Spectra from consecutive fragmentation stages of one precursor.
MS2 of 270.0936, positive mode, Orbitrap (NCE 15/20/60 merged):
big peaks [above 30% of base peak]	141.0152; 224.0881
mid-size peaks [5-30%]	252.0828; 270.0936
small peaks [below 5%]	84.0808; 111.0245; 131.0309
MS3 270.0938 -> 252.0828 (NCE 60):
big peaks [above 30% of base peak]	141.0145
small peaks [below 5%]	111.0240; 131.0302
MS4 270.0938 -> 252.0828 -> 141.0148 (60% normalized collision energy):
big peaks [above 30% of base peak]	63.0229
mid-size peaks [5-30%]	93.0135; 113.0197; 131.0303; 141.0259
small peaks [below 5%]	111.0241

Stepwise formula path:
C13H14F2NO3+ -(H2O)-> C13H12F2NO2+ -(C6H9NO)-> C7H3F2O+
The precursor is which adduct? [M+H]+
What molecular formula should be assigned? C13H13F2NO3
Annotation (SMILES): O=C(NC1(C(=O)O)CCCC1)c1cc(F)ccc1F
